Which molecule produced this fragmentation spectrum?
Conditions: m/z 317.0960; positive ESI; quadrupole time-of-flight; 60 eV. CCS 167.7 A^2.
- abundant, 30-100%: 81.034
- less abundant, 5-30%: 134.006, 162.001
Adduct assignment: [M+H]+
Q: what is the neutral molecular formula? C16H16N2O3S
Identify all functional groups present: alcohol; thioether; benzene ring; furan; pyrimidine
Proposed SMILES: O=c1c2ccccc2nc(SCCCO)n1Cc1ccco1
